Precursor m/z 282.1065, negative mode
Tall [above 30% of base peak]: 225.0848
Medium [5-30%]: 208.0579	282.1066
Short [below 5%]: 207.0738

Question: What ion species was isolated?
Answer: [M-H]-
Question: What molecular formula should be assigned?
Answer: C13H15F2N3O2
Question: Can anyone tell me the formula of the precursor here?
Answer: C13H14F2N3O2-
Question: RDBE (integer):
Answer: 7
Question: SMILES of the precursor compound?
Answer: C1CCN(CC(=O)NC(=O)NC)c2cc(F)c(F)cc21
Question: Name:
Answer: 1-[2-(6,7-difluoro-1,2,3,4-tetrahydroquinolin-1-yl)acetyl]-3-methylurea
Question: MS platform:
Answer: Bruker timsTOF Pro 2
Question: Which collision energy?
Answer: stepped 20/40/60 eV
Question: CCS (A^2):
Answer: 165.4
